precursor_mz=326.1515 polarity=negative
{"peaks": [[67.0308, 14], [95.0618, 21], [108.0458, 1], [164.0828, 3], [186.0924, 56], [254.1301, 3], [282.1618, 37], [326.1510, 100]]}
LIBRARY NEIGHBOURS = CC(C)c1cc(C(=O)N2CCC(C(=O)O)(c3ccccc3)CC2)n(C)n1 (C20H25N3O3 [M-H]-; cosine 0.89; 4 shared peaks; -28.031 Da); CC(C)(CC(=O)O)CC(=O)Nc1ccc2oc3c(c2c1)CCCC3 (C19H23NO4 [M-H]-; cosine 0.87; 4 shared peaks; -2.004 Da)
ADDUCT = [M-H]-
FORMULA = C18H21N3O3
GROUPS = carboxylic acid, amide, benzene ring, piperidine, pyrazole
SMILES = CCn1nccc1C(=O)N1CCC(c2ccccc2C(=O)O)CC1
NAME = 2-[1-(1-ethyl-1H-pyrazole-5-carbonyl)piperidin-4-yl]benzoic acid
INSTRUMENT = Bruker timsTOF Pro 2
COLLISION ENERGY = 20 eV
CCS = 181.8
